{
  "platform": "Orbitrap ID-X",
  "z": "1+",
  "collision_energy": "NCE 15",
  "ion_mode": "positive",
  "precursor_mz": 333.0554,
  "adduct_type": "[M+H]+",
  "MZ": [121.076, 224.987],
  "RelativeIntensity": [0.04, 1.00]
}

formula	C17H14Cl2N2O
smiles	Clc1cc(Cl)cc(-c2ccc(CNCc3ccccn3)o2)c1
